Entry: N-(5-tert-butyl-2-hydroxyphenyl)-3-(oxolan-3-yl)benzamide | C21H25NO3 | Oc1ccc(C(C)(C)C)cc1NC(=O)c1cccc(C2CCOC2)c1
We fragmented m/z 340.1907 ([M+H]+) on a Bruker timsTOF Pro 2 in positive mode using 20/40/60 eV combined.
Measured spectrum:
91.0547 134 C7H7+
115.0547 26 C9H7+
119.0496 134 C8H7O+
128.0623 37 C10H8+
129.0700 32 C10H9+
131.0860 27 C10H11+
145.0653 25 C10H9O+
147.0810 39 C10H11O+
157.0652 26 C11H9O+
175.0763 999 C11H11O2+
284.1286 224 C17H18NO3+
340.1912 259 C21H26NO3+
